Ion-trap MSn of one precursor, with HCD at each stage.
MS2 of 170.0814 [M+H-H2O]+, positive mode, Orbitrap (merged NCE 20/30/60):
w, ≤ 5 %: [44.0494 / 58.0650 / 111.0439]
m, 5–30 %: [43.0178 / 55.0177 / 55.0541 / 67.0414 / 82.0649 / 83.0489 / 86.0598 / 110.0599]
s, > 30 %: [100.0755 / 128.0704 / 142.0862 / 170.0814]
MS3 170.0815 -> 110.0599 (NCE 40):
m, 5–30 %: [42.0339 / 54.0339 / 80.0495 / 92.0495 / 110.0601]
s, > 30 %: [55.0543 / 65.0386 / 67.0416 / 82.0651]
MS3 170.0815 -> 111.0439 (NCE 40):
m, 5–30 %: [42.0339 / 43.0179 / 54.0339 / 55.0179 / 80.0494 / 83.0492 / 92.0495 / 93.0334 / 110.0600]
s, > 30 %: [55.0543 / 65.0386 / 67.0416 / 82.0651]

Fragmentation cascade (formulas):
C8H12NO3+ -(C2H4O2)-> C6H8NO+
C8H12NO3+ -(C2H5NO)-> C6H7O2+
formula: C8H13NO4
class: Keto acids and derivatives / Medium-chain keto acids and derivatives
smiles: CC(=O)NC(C)C(=O)CCC(=O)O
name: Alaremycin 2
